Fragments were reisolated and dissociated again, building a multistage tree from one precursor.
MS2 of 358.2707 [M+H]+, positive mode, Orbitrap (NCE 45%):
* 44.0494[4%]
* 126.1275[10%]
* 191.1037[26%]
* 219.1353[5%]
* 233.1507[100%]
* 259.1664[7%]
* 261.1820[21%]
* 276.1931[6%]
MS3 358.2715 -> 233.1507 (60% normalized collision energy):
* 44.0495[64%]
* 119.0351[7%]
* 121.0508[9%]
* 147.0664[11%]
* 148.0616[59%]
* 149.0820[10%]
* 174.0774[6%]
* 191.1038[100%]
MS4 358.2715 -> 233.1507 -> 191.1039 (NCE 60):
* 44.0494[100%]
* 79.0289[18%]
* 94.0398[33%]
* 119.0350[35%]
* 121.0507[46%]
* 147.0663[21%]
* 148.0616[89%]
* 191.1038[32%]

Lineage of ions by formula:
C19H32N7+ -(C8H15N)-> C11H17N6+ -(C3H6)-> C8H11N6+
- Formula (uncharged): C19H31N7
- Which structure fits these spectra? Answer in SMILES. CC(C)Nc1nc(N2CCN(C3CCCCC3)CC2)nc2c1cnn2C
- Library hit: 6-(4-CYCLOHEXYLPIPERAZIN-1-YL)-1-METHYL-N-(PROPAN-2-YL)-1H-PYRAZOLO[3,4-D]PYRIMIDIN-4-AMINE
